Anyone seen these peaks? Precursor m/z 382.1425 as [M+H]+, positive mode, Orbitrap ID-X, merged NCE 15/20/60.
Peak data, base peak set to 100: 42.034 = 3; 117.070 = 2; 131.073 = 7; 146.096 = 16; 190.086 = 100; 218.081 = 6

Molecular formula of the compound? C17H23N3O5S. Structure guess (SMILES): COC(=O)N1CCc2ccccc2C1C(=O)N1CCN(S(C)(=O)=O)CC1.
